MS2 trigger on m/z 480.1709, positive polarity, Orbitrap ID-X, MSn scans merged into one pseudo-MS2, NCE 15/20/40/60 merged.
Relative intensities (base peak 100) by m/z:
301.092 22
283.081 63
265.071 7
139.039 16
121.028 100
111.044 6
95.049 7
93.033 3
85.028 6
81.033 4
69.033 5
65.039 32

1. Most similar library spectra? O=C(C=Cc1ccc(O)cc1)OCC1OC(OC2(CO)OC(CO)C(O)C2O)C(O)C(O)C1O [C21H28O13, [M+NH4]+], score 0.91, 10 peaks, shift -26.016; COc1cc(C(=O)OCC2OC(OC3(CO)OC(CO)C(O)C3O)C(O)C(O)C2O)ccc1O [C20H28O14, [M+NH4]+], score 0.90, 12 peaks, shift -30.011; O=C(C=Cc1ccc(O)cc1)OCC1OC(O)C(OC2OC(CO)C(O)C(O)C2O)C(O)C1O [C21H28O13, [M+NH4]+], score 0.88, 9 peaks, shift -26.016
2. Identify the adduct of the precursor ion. [M+NH4]+
3. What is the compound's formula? C19H26O13
4. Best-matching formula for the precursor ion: C19H30NO13+
5. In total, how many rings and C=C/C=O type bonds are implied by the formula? 7
6. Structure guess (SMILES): O=C(OCC1OC(OC2(CO)OC(CO)C(O)C2O)C(O)C(O)C1O)c1ccc(O)cc1
